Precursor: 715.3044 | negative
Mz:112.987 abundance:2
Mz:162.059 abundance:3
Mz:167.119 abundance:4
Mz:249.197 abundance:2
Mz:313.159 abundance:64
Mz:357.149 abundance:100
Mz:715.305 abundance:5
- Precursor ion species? [2M-H]-
- what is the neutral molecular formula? C16H26N2O5S
- Assign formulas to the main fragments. 357.149 C16H25N2O5S-, 313.159 C15H25N2O3S-, 162.059 C6H12NO2S-
- Which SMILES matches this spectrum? CCC1C(C(=O)O)CCN1S(=O)(=O)C1CN(C(=O)C2CCCC2)C1
- Instrument: Bruker timsTOF Pro 2
- CE: 20/40/60 eV combined
- CCS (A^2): 261.8
